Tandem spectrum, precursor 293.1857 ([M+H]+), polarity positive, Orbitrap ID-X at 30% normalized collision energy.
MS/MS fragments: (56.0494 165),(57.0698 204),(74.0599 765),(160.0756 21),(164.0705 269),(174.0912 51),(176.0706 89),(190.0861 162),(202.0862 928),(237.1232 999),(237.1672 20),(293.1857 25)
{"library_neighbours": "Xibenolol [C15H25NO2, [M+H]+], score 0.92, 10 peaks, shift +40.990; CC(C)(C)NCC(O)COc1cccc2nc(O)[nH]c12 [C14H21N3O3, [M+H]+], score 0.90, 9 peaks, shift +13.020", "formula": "C16H24N2O3", "fragments": "237.1232 C12H17N2O3+, 202.0862 C12H12NO2+, 164.0705 C9H10NO2+, 74.0599 C3H8NO+, 57.0698 C4H9+", "name": "Carteolol", "smiles": "c1ccc(OCC(O)CNC(C)(C)C)c2c1NC(=O)CC2"}
